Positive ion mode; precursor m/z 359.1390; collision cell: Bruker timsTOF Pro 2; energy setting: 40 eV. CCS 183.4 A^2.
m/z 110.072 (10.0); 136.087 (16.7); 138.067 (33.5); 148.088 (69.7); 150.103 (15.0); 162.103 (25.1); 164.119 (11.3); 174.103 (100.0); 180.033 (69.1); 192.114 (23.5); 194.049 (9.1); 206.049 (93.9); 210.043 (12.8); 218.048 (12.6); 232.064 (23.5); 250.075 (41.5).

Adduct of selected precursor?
[M+H]+
Neutral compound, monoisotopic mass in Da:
358.1309
Possible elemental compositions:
C22H18N2O3 (-0.1 ppm), C11H23FN4O6S (-1.4 ppm), C17H19ClN6O (+2.3 ppm), C10H15F5N8O (+7.9 ppm); 92 CHNOPSFCl formulas within 10 ppm
Elemental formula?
C17H19ClN6O
Note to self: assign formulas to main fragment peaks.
250.075 C12H13ClN3O+, 206.049 C10H9ClN3+, 192.114 C10H14N3O+, 180.033 C8H7ClN3+, 174.103 C10H12N3+, 162.103 C9H12N3+, 148.088 C8H10N3+, 138.067 C6H8N3O+
Give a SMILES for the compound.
Cc1c(Cl)cnc(NCC2CCC(c3nc(C4CC4)n[nH]3)O2)c1C#N
